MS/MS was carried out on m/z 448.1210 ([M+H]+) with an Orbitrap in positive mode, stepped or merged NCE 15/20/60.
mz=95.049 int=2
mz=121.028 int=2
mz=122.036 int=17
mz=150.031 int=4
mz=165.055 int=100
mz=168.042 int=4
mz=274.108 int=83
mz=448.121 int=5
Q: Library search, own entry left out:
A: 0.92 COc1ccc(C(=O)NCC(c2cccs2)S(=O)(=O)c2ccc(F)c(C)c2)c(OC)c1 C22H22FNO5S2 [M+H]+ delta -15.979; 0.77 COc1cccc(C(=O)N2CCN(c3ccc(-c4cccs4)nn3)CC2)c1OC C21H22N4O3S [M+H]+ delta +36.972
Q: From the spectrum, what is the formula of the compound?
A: C22H22FNO6S
Q: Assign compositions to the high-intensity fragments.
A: 274.108 C15H16NO4+; 165.055 C9H9O3+; 150.031 C8H6O3+; 122.036 C7H6O2+
Q: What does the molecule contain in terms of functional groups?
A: amide; sulfone; methoxy; benzene ring; furan; aryl fluoride
Q: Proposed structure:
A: COc1cccc(C(=O)NCC(c2ccco2)S(=O)(=O)c2ccc(F)c(C)c2)c1OC
